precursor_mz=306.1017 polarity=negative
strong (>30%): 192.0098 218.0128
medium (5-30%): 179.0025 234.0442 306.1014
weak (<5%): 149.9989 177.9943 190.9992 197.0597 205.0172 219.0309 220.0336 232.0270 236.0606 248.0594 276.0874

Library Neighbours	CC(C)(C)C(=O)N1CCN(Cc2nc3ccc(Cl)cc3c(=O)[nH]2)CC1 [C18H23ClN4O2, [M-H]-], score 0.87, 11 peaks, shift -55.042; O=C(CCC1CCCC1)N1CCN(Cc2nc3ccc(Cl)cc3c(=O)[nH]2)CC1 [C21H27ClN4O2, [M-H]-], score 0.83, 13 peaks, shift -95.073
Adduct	[M-H]-
Candidate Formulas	C15H18ClN3O2 (+0.7 ppm), C8H20F2N3O5P (-6.1 ppm), C16H21NOS2 (+8.2 ppm), C13H17ClF3N3 (+8.7 ppm), C11H22N3O3PS (-9.7 ppm); 40 CHNOPSFCl formulas within 10 ppm
Formula	C15H18ClN3O2
Smiles	CC1COCCN(Cc2nc3ccc(Cl)cc3c(=O)[nH]2)C1
Instrument	Bruker timsTOF Pro 2
Collision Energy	40 eV
Ccs	173.2
